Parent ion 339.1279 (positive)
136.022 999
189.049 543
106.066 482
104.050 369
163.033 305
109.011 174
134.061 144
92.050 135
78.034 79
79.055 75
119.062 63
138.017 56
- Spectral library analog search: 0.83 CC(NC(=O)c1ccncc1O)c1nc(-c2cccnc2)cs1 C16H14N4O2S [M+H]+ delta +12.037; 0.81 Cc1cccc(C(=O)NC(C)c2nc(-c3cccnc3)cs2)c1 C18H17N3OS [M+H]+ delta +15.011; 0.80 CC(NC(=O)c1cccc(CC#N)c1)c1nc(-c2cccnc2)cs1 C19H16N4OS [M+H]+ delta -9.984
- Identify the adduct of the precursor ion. [M+H]+
- Which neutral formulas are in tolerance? C12H23ClF4N2S (-0.1 ppm), C18H18N4OS (+1.5 ppm), C16H20FN2O3P (+3.2 ppm), C14H24ClFN2O2S (-7.3 ppm); 72 CHNOPSFCl formulas within 10 ppm
- Write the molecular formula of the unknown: C18H18N4OS
- Enter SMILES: c1ccc(CCC(=O)NC(C)c2nc(-c3ccncc3)cs2)cn1
- Which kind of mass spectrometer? Bruker timsTOF Pro 2
- CE: 60 eV
- Collision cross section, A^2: 173.9
